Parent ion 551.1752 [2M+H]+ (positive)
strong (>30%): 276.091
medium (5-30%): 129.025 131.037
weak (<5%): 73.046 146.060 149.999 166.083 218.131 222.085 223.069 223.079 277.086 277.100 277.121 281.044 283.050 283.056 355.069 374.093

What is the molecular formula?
C12H13N5OS
Precursor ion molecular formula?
C24H27N10O2S2+
Write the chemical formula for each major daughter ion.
276.091 C12H14N5OS+, 146.060 C9H8NO+, 131.037 C3H7N4S+
In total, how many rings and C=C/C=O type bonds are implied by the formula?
9
Groups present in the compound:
nitrile; thioether; benzene ring
Proposed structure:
Cn1c(N)nnc1SCCOc1ccccc1C#N
Instrument:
Bruker timsTOF Pro 2
CE:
20/40/60 eV combined
Collision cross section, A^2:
224.7
